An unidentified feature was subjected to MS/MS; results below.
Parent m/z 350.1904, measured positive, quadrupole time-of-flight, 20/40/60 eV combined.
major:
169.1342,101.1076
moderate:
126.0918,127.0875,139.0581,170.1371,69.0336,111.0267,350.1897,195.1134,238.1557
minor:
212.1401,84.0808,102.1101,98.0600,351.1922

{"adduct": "[M+H]+", "precursor_ion": "C18H28N3O2S+", "formula": "C18H27N3O2S", "rdbe": "7", "groups": "amide, urea, thiophene", "name": "4-cyclopropanecarbonyl-N-[1-(5-methylthiophen-2-yl)propan-2-yl]-1,4-diazepane-1-carboxamide", "smiles": "Cc1ccc(CC(C)NC(=O)N2CCCN(C(=O)C3CC3)CC2)s1"}
